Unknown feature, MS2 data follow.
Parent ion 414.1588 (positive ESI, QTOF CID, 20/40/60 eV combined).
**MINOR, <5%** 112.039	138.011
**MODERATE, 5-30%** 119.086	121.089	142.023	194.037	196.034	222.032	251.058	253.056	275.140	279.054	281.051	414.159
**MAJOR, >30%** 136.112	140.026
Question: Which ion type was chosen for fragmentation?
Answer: [M+H]+
Question: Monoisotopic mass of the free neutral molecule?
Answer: 413.1506
Question: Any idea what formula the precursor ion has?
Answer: C22H25ClN3O3+
Question: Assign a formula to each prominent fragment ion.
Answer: 279.054 C13H12ClN2O3+, 251.058 C12H12ClN2O2+, 222.032 C11H9ClNO2+, 194.037 C10H9ClNO+, 140.026 C7H7ClN+, 136.112 C9H14N+, 121.089 C8H11N+, 119.086 C9H11+
Question: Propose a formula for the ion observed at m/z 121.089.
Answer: C8H11N+
Question: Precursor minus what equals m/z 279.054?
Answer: C9H13N
Question: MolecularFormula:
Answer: C22H24ClN3O3
Question: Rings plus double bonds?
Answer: 12
Question: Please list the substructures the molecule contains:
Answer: amide; lactam; benzene ring; aryl chloride
Question: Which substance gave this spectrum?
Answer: 2-{[1-(2-chlorophenyl)-5-oxopyrrolidin-3-yl]formamido}-N-(2,4,6-trimethylphenyl)acetamide
Question: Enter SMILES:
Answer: Cc1cc(C)c(NC(=O)CNC(=O)C2CC(=O)N(c3ccccc3Cl)C2)c(C)c1
